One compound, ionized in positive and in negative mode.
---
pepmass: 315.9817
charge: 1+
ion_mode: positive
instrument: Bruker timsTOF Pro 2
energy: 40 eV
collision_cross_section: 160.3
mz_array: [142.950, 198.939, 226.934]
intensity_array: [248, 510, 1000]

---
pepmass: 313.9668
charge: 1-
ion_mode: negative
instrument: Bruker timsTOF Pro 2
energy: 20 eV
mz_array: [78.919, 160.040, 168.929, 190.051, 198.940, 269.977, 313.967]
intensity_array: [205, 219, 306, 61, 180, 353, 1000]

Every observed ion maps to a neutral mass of 314.9744 from 315.9817 as [M+H]+; 314.9741 from 313.9668 as [M-H]-.
FORMULA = C11H10BrNO5
FRAGMENTS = from the [M-H]- precursor, 269.977 C10H9BrNO3-; 198.940 C7H4BrO2-; 168.929 C6H2BrO-; 160.040 C9H6NO2-; 78.919 Br-
SMILES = CC(NC(=O)c1cc(Br)c2c(c1)OCO2)C(=O)O
